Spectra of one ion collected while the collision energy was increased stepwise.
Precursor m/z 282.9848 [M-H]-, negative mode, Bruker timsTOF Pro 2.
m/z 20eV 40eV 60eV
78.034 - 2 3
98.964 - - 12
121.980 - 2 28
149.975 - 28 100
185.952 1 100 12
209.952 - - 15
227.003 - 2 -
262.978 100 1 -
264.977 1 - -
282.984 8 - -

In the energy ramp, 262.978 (C12H5Cl2N2O-) starts as the base peak and 149.975 (C7HClNO-) ends as it.
Exercise: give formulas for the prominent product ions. 262.978 C12H5Cl2N2O-; 185.952 C7H2Cl2NO-; 149.975 C7HClNO-; 121.980 C6HClN-. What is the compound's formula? C12H7Cl2FN2O. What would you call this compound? N-(4,5-dichloro-2-fluorophenyl)pyridine-3-carboxamide. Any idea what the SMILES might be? O=C(Nc1cc(Cl)c(Cl)cc1F)c1cccnc1.
